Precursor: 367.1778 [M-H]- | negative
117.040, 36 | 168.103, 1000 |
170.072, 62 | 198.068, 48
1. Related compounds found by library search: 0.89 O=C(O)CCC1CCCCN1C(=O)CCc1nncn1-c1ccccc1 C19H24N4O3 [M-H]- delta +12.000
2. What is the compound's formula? C20H24N4O3
3. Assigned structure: C(=O)(CCc1nncn1-c1ccccc1)N1C(C(=O)O)CC2CCCCC21
4. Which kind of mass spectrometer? Bruker timsTOF Pro 2
5. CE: 40 eV
6. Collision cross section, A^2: 189.8
